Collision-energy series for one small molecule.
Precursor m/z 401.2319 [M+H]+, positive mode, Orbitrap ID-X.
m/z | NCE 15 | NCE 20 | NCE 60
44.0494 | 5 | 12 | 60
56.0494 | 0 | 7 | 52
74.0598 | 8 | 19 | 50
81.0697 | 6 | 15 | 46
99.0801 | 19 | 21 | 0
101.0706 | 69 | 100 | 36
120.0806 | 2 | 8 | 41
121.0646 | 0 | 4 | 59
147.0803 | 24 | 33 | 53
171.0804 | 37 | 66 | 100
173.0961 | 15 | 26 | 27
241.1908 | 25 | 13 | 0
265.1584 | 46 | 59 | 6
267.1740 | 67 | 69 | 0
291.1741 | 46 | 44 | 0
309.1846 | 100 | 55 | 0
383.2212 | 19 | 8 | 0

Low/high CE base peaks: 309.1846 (C21H25O2+) / 171.0804 (C12H11O+).
1. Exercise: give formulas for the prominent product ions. 383.2212 C24H31O4+, 309.1846 C21H25O2+, 291.1741 C21H23O+, 267.1740 C19H23O+, 265.1584 C19H21O+, 173.0961 C12H13O+, 171.0804 C12H11O+, 147.0803 C10H11O+
2. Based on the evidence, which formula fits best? C24H32O5
3. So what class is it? Steroids and steroid derivatives / Pregnane steroids
4. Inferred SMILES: CCC(=O)OC1(C(C)=O)CCC2C3CCC4=CC(=O)C=CC4(C)C3C(O)CC21C
5. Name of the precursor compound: deprodone propionate
